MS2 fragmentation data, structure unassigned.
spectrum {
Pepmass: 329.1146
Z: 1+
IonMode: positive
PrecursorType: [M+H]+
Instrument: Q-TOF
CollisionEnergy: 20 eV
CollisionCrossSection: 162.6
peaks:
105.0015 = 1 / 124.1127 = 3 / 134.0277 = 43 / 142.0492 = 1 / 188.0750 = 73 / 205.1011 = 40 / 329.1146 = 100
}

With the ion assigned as [M+H]+, the free molecule has mass 329.1146 - 1.0073 = 328.1073.
Of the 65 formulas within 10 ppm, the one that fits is C12H19F3N2O3S (+1.4 ppm, RDBE 3).
The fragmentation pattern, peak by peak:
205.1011 C8H17N2O2S+, loss of C4H3F3O
134.0277 C4H8NO2S+, loss of C8H12F3NO
Identity: N-[1-(cyclopropanesulfonyl)piperidin-4-yl]-4,4,4-trifluorobutanamide, C12H19F3N2O3S, structure O=C(CCC(F)(F)F)NC1CCN(S(=O)(=O)C2CC2)CC1.
